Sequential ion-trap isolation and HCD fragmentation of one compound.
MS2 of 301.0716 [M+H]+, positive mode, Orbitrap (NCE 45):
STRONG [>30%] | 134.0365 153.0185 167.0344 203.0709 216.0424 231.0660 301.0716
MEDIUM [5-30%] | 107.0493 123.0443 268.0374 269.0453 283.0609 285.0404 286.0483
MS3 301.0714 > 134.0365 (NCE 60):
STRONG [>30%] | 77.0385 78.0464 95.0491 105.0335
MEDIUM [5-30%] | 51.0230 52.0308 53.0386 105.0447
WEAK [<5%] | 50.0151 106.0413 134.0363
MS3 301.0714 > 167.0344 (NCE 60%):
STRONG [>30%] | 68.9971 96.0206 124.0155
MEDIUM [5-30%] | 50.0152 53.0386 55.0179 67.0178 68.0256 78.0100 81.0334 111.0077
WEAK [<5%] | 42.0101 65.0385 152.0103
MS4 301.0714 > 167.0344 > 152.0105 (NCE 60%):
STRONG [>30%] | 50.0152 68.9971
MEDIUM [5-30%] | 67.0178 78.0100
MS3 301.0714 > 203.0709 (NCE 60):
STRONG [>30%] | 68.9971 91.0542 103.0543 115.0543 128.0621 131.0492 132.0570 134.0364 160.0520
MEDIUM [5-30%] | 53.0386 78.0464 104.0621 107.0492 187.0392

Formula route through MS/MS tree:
C16H13O6+ -(C8H7O4)-> C8H6O2+
{"formula": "C16H12O6", "class": "Isoflavonoids / Isoflav-2-enes", "np_class": "Shikimates and Phenylpropanoids > Isoflavonoids", "smiles": "COc1cc(O)cc2occ(-c3ccc(O)cc3O)c(=O)c12", "name": "Barpisoflavone A"}
